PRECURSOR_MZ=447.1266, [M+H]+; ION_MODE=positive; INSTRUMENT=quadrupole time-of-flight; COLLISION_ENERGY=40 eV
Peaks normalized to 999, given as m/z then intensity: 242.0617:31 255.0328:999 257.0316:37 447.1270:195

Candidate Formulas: C18H26N2O7S2 (+2.6 ppm), C21H23ClN4O3S (+3.1 ppm), C16H29ClFN2O5PS (-3.2 ppm); 314 CHNOPSFCl formulas within 10 ppm
Formula: C21H23ClN4O3S
Precursor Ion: C21H24ClN4O3S+
Smiles: CS(=O)(=O)NCC1CCCN(C(=O)c2ccc3ncn(-c4ccc(Cl)cc4)c3c2)C1
